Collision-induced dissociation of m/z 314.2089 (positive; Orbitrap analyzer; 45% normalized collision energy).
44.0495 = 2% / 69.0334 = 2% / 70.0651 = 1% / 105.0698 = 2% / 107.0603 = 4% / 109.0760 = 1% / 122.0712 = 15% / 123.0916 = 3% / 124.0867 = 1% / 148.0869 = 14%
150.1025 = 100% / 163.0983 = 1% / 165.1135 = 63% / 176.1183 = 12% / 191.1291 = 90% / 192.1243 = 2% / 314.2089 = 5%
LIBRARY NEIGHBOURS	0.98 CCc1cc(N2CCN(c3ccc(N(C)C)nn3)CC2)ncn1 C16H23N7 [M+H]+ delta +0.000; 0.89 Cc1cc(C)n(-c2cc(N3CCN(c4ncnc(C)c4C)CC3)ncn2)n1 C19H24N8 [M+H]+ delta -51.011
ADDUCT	[M+H]+
FORMULA	C16H23N7
FRAGMENTS	191.1291 C10H15N4+; 165.1135 C8H13N4+; 150.1025 C8H12N3+
SMILES	n1nc(N(C)C)ccc1N1CCN(c2cc(C)nc(C)n2)CC1
